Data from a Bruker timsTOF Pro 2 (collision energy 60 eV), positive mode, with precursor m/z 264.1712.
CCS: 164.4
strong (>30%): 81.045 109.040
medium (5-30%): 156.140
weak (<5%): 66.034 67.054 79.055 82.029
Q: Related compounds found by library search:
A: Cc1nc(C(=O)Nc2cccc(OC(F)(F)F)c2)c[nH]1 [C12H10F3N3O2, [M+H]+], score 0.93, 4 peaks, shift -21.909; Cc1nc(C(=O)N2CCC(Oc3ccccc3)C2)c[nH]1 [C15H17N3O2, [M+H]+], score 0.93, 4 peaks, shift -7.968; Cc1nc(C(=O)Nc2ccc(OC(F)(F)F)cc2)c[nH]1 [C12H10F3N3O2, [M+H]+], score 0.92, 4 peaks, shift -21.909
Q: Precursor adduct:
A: [M+H]+
Q: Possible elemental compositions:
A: C7H21N9S (-0.5 ppm), C14H21N3O2 (+2.1 ppm), C11H22FN3O3 (-2.3 ppm), C7H18FN9O (+7.9 ppm); 7 CHNOPSFCl formulas within 10 ppm
Q: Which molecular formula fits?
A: C14H21N3O2
Q: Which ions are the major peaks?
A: 156.140 C9H18NO+; 109.040 C5H5N2O+; 81.045 C4H5N2+; 66.034 C4H4N+
Q: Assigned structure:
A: Cc1nc(C(=O)N2CCC3(CCOCC3)CC2)c[nH]1
Q: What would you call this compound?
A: 9-(2-methyl-1H-imidazole-4-carbonyl)-3-oxa-9-azaspiro[5.5]undecane
